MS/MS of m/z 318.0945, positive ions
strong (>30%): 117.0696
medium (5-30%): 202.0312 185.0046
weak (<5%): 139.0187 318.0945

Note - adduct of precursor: [M+H]+. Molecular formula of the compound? C17H13F2NO3. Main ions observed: 202.0312 C8H6F2NO3+, 185.0046 C8H3F2O3+, 117.0696 C9H9+. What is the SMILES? O=C(NC1Cc2ccccc2C1)c1ccc2c(c1)OC(F)(F)O2. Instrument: Orbitrap ID-X. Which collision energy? NCE 30.
